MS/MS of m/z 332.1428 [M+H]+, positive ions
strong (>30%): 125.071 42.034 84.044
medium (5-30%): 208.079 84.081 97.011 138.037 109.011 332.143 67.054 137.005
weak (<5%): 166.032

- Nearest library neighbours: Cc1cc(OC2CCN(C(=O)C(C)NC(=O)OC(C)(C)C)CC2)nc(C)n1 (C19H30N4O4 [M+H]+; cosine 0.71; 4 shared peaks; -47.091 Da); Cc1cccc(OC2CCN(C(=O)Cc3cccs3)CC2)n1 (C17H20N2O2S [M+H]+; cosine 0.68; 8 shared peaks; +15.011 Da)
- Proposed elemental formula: C17H21N3O2S
- Diagnostic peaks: 84.081 = tetrahydropyridinium (piperidine type)
- What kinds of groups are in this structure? amide, piperidine, thiophene, pyrimidine
- Write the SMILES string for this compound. Cc1cc(OC2CCN(C(=O)Cc3ccsc3)CC2)nc(C)n1
- Which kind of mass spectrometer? Orbitrap ID-X, MSn scans merged into one pseudo-MS2
- Energy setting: merged NCE 15/20/40/60
